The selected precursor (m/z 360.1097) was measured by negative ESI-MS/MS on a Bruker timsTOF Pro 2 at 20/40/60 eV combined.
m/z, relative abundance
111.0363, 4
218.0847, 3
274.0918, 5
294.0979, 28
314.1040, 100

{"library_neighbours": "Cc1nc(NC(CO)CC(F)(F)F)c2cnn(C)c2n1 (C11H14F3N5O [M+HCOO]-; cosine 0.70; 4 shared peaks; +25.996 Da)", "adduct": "[M+HCOO]-", "candidate_formulas": "C10H14F5N5O (-1.1 ppm), C13H13F4N5 (+2.5 ppm), C15H19F2NO2S (+3.3 ppm), C16H18N3O2P (-6.9 ppm), C9H20Cl2FN7 (-8.3 ppm); 42 CHNOPSFCl formulas within 10 ppm", "formula": "C13H13F4N5", "fragments": "314.1040 C13H12F4N5-; 218.0847 C10H9FN5-; 111.0363 C5H4FN2-", "smiles": "Fc1cccc(NCc2nnc3n2CC(C(F)(F)F)CC3)n1", "name": "6-fluoro-N-{[6-(trifluoromethyl)-5H,6H,7H,8H-[1,2,4]triazolo[4,3-a]pyridin-3-yl]methyl}pyridin-2-amine"}
